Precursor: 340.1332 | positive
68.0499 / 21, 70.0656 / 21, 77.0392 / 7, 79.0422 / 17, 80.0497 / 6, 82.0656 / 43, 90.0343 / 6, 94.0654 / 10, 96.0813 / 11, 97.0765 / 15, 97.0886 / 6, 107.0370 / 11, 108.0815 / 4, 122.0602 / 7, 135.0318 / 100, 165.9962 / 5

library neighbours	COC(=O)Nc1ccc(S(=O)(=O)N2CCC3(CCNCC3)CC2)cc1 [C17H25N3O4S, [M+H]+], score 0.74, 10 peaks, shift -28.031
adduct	[M+H]+
formula	C15H21N3O4S
name	methyl N-{4-[cyclopropyl(pyrrolidin-3-yl)sulfamoyl]phenyl}carbamate
smiles	COC(=O)Nc1ccc(S(=O)(=O)N(C2CC2)C2CCNC2)cc1
instrument	Bruker timsTOF Pro 2
collision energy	60 eV
ccs	182.3
